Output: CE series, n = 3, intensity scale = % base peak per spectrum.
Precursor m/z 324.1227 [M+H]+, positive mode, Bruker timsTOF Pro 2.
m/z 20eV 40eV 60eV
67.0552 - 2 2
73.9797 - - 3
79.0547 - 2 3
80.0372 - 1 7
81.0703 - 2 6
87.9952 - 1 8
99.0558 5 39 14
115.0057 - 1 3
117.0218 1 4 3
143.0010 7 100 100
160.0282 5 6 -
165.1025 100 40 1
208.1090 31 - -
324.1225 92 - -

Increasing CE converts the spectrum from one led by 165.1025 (C9H13N2O+) to one led by 143.0010 (C5H4ClN2O+).
Question: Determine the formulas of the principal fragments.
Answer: 165.1025 C9H13N2O+, 143.0010 C5H4ClN2O+, 99.0558 C4H7N2O+
Question: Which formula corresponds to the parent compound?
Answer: C14H18ClN5O2
Question: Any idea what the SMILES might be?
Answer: Cc1nnc(CC2CCC(NC(=O)c3c(Cl)cnn3C)C2)o1
